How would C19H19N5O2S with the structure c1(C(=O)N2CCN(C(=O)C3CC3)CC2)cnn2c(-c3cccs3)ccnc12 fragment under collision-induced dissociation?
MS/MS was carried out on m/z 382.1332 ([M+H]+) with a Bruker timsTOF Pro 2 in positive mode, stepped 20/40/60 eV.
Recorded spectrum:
146.007=0.02, 173.017=0.06, 200.029=0.12 (C10H6N3S+), 228.024=1.00 (C11H6N3OS+), 382.135=0.08 (C19H20N5O2S+)
CCS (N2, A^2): 189.6
